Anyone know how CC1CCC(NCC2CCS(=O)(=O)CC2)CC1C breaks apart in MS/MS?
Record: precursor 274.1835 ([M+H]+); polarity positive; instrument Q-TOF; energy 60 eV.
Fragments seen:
M/Z  intensity
69.070  25.4
77.039  11.7
77.042  3.7
79.054  78.4
81.070  100.0
118.066  7.8
143.076  2.4
147.049  6.5
Ion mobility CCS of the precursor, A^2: 167.5
